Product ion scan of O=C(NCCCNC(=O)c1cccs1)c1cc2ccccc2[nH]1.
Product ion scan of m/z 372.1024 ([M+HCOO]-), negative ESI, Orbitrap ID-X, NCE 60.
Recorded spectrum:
41.9980 <100> [CNO-]
44.9976 <3>
56.9798 <3>
82.9954 <95> [C4H3S-]
116.0500 <38> [C8H6N-]
171.0558 <5> [C10H7N2O-]
199.0871 <12> [C12H11N2O-]
